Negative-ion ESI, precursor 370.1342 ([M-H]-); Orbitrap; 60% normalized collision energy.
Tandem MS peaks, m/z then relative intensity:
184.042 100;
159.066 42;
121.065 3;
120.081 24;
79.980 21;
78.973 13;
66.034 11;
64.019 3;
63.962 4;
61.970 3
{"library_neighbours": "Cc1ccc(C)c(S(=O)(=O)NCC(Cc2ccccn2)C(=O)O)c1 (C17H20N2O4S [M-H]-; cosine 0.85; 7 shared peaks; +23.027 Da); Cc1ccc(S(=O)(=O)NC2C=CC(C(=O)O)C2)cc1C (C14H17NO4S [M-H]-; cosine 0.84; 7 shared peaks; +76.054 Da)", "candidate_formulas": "C18H21N5O2S (-0.3 ppm), C15H19F2N5O4 (+2.6 ppm), C13H25NO11 (-3.5 ppm); 38 CHNOPSFCl formulas within 5 ppm", "formula": "C18H21N5O2S", "precursor_ion": "C18H20N5O2S-", "fragments": "184.042 C6H8N4OS-", "smiles": "c1(C)ccc(C)cc1S(=O)(=O)NCCNc1ccc(-n2cccc2)nn1"}
